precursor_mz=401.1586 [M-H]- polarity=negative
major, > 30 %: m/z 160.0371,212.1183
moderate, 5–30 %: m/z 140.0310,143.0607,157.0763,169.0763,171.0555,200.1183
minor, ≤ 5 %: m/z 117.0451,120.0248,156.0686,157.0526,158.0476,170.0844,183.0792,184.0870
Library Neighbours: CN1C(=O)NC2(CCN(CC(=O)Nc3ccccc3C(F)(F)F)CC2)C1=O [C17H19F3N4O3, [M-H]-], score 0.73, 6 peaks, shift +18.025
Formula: C21H21F3N4O
Smiles: O=C(CN1CCC(c2nc3ccccc3[nH]2)CC1)Nc1ccccc1C(F)(F)F
Instrument: Orbitrap ID-X
Collision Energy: NCE 60%
